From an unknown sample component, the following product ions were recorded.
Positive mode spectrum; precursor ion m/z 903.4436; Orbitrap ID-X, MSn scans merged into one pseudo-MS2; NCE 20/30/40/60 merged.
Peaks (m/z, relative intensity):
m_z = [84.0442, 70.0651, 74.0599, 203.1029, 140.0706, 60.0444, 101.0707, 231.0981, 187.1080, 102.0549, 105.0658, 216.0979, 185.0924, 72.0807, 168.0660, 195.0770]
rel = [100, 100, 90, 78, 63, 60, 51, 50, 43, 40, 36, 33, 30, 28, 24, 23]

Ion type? [M+H]+. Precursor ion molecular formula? C37H63N10O16+. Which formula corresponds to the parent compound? C37H62N10O16. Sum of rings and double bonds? 12. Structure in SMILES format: CC(NC(=O)C1CCCN1C(=O)C(C)NC(=O)C(NC(=O)C(CCC(N)=O)NC(=O)C(CO)NC(=O)C(NC(=O)C(CCC(=O)O)NC(=O)C(N)C(C)O)C(C)O)C(C)C)C(=O)O. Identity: Rhodopsin Epitope Tag.
